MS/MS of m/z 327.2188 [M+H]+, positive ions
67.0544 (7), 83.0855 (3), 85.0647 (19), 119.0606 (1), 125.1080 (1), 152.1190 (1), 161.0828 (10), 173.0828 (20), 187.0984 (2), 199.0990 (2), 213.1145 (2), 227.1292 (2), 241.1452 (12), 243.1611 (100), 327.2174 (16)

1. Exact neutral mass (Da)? 326.2107
2. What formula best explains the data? C19H26N4O
3. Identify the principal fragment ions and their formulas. 243.1611 C14H19N4+, 241.1452 C14H17N4+, 173.0828 C9H9N4+, 161.0828 C8H9N4+, 85.0647 C5H9O+
4. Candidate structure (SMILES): CC1CCCN(c2nnc(-c3ccccc3)n2CC2CCCO2)C1
5. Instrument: Bruker timsTOF Pro 2
6. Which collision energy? 40 eV
7. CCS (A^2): 178.0
